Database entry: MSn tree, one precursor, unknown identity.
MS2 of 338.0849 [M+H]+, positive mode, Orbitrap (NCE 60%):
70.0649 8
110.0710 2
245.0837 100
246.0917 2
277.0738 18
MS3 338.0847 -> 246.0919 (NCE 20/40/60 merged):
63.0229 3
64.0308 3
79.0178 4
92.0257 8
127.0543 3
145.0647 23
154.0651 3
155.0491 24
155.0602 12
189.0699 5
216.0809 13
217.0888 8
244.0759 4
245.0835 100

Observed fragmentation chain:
C19H16NO3S+ -(C2H4O2S)-> C17H12NO+
{"formula": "C19H15NO3S", "smiles": "CCS(=O)(=O)c1ccc2oc(-c3ccc4ccccc4c3)nc2c1", "name": "Ezutromid"}
